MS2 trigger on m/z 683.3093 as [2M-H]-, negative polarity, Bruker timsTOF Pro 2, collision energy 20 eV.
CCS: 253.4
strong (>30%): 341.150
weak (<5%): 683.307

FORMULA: C19H22N2O4
